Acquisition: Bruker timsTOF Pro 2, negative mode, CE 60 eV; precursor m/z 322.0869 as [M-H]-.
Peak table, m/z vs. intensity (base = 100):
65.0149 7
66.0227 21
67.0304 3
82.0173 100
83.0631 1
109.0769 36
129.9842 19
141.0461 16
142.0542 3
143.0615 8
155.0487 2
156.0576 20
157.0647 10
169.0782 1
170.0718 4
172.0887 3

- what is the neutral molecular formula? C14H17N3O4S
- Name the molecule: 2-[N-methyl-1-(propan-2-yl)-1H-imidazole-4-sulfonamido]benzoic acid
- Tentative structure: CC(C)n1cnc(S(=O)(=O)N(C)c2ccccc2C(=O)O)c1
